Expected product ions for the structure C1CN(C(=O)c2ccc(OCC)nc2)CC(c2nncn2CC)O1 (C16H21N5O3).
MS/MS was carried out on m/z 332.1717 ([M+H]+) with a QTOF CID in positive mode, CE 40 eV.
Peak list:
94.0290  8.3,
95.0496  13.6,
112.0764  3.1,
122.0240  100.0,
148.0875  2.5,
150.0554  47.7,
160.0872  3.8
